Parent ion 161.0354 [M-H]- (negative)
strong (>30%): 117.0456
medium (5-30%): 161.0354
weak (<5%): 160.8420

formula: C8H6N2O2
precursor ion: C8H5N2O2-
smiles: O=C(O)c1cccc2cn[nH]c12
name: 1H-Indazole-7-carboxylic acid
instrument: Orbitrap ID-X
collision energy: 20% (normalized)
